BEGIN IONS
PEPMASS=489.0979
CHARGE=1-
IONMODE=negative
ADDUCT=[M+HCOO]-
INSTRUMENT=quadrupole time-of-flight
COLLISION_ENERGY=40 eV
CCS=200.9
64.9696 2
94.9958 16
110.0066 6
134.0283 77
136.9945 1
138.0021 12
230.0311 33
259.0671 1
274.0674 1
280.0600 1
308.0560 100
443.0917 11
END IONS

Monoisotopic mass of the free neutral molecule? 444.0989
Possible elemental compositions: C19H22F2N2O4S2 (+1.8 ppm), C14H24Cl2FN6O3P (-2.6 ppm), C14H23ClFN4O7P (+4.5 ppm), C22H16F4N4S (-7.8 ppm); 336 CHNOPSFCl formulas within 10 ppm
Neutral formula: C19H22F2N2O4S2
Fragment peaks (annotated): 308.0560 C15H12F2NO2S-, 230.0311 C9H12NO2S2-, 138.0021 C6H4NOS-, 134.0283 C4H8NO2S-, 94.9958 C5H3S-
Top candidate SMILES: O=C(Cc1ccc(S(=O)(=O)N2CCCC2)s1)NCCc1ccc(OC(F)F)cc1
